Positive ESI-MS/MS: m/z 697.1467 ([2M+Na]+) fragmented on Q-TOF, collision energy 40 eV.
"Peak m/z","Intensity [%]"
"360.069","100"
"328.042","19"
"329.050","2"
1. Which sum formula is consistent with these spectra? C16H16FNO4S
2. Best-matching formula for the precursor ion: C32H32F2N2NaO8S2+
